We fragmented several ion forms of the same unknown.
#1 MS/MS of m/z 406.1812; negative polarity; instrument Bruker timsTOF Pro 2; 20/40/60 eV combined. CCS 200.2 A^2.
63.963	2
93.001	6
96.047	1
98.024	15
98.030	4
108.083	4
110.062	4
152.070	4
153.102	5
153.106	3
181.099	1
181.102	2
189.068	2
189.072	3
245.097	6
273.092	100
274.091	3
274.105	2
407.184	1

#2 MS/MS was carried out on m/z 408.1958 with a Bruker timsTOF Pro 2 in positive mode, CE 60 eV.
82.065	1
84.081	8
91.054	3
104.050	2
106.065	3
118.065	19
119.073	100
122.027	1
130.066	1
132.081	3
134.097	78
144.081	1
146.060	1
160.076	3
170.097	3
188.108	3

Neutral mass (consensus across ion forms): 407.1885 from 406.1812 as [M-H]-, 407.1885 from 408.1958 as [M+H]+
- Neutral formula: C20H29N3O4S
- Which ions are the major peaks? from the [M-H]- precursor, 245.097 C10H17N2O3S-; 153.102 C8H13N2O-; 108.083 C7H10N-; 98.024 C4H4NO2-; 93.001 C2H5O2S-
- Candidate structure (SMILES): CCc1ccccc1N1CC(C(=O)NC2CCN(S(=O)(=O)CC)CC2)CC1=O
